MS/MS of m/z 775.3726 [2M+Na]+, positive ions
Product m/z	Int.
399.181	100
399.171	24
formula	C22H24N4O2
instrument	Bruker timsTOF Pro 2
collision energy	20 eV
